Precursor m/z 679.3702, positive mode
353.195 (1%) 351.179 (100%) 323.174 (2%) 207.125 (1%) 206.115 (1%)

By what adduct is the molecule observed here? [2M+Na]+. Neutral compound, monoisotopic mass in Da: 328.1899. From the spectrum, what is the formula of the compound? C18H24N4O2. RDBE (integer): 9. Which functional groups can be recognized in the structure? amide; benzene ring. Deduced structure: Cc1ccc(-n2nnc(C(=O)NCC3CCCO3)c2C(C)C)cc1. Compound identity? 1-(4-methylphenyl)-N-[(oxolan-2-yl)methyl]-5-(propan-2-yl)-1H-1,2,3-triazole-4-carboxamide. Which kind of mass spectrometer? Bruker timsTOF Pro 2. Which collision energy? 60 eV. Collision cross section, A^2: 273.6.
